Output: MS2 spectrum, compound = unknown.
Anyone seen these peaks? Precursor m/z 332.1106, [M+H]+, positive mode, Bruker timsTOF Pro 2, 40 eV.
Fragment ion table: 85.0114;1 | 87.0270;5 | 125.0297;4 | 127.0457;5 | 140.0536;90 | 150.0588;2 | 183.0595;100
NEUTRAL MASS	331.1024
PRECURSOR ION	C13H22N3O3S2+
FRAGMENTS	183.0595 C8H11N2OS+, 140.0536 C7H10NS+, 127.0457 C6H9NS+, 125.0297 C6H7NS+, 87.0270 C4H7S+
FORMULA	C13H21N3O3S2
RDBE	5
GROUPS	sulfone, urea, thiazole
SMILES	CCc1cnc(CCNC(=O)N2CCS(=O)(=O)CC2C)s1
NAME	N-[2-(5-ethyl-1,3-thiazol-2-yl)ethyl]-3-methyl-1,1-dioxo-1lambda6-thiomorpholine-4-carboxamide
